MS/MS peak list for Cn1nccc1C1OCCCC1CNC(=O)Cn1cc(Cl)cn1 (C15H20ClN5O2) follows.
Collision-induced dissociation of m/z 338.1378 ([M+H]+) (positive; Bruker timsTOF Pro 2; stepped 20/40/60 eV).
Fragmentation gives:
338.1388 100
179.1188 90
167.1186 83
115.0065 45
172.0279 15
95.0620 15
135.0926 11
133.0784 7
161.1081 6
97.0658 6
320.1285 5
121.0767 5
94.0658 4
149.1080 4
108.0813 3
106.0659 3
119.0611 3
146.0845 3
122.0841 3
143.0010 2
